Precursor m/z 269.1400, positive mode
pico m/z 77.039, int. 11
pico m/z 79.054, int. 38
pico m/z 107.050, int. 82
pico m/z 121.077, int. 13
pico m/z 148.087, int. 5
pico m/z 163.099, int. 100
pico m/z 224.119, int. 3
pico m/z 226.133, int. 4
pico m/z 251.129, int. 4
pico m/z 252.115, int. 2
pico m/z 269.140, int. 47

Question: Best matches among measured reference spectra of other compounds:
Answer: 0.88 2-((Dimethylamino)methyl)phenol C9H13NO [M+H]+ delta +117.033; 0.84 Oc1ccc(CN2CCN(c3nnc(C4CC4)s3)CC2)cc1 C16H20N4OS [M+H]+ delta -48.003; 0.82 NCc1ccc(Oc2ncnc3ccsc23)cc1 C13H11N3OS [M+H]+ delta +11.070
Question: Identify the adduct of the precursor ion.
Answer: [M+H-NH3]+
Question: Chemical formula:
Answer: C15H19N5O
Question: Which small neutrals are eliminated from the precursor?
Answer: H2O (water) to 251.129
Question: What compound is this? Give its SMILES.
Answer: CN(C)c1ccc(-c2noc(C3CC(N)C4CC34)n2)nc1
Question: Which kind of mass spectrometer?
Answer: Bruker timsTOF Pro 2
Question: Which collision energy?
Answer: 20 eV
Question: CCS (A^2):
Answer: 164.8
